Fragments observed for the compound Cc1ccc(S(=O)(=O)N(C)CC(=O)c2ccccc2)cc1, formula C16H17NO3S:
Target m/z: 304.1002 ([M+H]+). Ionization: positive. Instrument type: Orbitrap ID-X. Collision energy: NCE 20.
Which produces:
│ m/z │ Height │
│ 91.0542 │ 0.02 │
│ 109.0647 │ 0.02 │
│ 117.0571 │ 0.03 │
│ 119.0491 │ 0.02 │
│ 132.0806 │ 1.00 │
│ 148.0755 │ 0.31 │
│ 149.0834 │ 0.28 │
│ 155.0159 │ 0.16 │
│ 304.1001 │ 0.08 │
